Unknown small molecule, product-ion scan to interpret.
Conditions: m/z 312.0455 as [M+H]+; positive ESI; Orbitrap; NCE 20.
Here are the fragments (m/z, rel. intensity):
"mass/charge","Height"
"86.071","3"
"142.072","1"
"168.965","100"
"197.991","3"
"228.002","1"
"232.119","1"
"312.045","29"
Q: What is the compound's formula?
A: C11H14BrN5O
Q: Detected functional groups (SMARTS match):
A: alcohol, secondary amine, benzene ring, aryl bromide
Q: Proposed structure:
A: Cn1nnc(C(O)CNCc2ccc(Br)cc2)n1
